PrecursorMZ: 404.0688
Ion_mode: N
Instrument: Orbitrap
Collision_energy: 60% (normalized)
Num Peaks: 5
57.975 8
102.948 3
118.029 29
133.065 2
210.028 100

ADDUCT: [M-H]-
FORMULA: C19H14F3N3O2S
GROUPS: lactam, phenol, aniline nitrogen, nitrile, benzene ring, trifluoromethyl
SMILES: CC1(C)C(=O)N(c2ccc(C#N)c(C(F)(F)F)c2)C(=S)N1c1ccc(O)cc1
